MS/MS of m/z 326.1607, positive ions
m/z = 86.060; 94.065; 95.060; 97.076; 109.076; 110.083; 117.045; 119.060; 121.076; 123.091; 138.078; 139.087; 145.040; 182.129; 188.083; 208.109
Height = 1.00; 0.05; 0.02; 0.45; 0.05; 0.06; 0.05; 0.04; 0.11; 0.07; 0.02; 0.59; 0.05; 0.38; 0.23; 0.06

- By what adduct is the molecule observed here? [M+H]+
- what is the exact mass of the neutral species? 325.1539
- Elemental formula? C17H19N5O2
- What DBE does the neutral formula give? 11
- What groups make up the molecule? nitrile, urea, benzene ring, morpholine, pyrazole
- Propose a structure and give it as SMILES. C1(c2c(C)n[nH]c2C)COCCN1C(=O)Nc1ccc(C#N)cc1
- Instrument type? Bruker timsTOF Pro 2
- Energy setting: 40 eV
- CCS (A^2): 189.0
